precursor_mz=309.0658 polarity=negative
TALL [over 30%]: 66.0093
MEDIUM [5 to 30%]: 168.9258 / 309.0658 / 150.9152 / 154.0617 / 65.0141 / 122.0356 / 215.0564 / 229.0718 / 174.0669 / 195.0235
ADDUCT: [M-H]-
NEUTRAL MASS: 310.0736
CANDIDATE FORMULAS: C8H18F3N2O3PS (+0.9 ppm), C12H14N4O4S (-1.6 ppm), C12H11F5N2O2 (-3.2 ppm); 34 CHNOPSFCl formulas within 5 ppm
FORMULA: C12H14N4O4S
PRECURSOR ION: C12H13N4O4S-
NAME: sulfadimethoxine
SMILES: COc1cc(NS(=O)(=O)c2ccc(N)cc2)nc(OC)n1
INSTRUMENT: Orbitrap ID-X
COLLISION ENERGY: 45% (normalized)
